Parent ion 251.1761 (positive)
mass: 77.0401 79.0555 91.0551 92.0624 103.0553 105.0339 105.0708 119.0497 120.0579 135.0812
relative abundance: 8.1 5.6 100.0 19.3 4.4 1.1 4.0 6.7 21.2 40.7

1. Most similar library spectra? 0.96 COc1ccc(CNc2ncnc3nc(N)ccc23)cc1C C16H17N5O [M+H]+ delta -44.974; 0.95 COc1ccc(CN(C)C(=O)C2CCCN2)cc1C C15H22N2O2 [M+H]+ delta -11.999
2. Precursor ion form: [M+H]+
3. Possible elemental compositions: C7H22N8S (0.0 ppm), C11H23FN2O3 (-1.8 ppm), C14H22N2O2 (+2.8 ppm), C9H23ClN6 (+6.2 ppm); 7 CHNOPSFCl formulas within 10 ppm
4. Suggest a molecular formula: C14H22N2O2
5. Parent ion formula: C14H23N2O2+
6. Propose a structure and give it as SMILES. COc1ccc(CN(C)C(=O)CCCN)cc1C
7. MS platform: Bruker timsTOF Pro 2
8. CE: 60 eV
9. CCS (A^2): 167.3
